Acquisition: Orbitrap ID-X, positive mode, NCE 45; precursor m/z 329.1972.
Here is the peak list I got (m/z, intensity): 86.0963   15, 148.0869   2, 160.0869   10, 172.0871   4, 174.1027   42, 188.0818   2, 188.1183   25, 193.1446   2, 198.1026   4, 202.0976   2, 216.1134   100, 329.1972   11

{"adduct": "[M+H]+", "precursor_ion": "C18H25N4O2+", "formula": "C18H24N4O2", "groups": "amide, nitrile, pyridine, piperidine, morpholine", "smiles": "C1CCCN(C(=O)C2CN(c3nc(C)cc(C)c3C#N)CCO2)C1"}
